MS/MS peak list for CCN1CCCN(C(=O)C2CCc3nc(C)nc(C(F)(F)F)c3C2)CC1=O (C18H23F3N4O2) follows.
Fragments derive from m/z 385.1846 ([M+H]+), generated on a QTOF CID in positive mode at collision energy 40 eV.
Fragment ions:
strong (>30%): 215.080 [C10H10F3N2+]
medium (5-30%): 143.119 [C7H15N2O+] 115.124 [C6H15N2+] 243.075 [C11H10F3N2O+] 72.081 [C4H10N+] 314.148 [C15H19F3N3O+]
weak (<5%): 328.164 [C16H21F3N3O+] 300.133 [C14H17F3N3O+] 174.053 [C8H7F3N+] 195.073 [C10H9F2N2+] 314.112 [C14H15F3N3O2+] 223.068 [C11H9F2N2O+] 84.082 [C5H10N+]
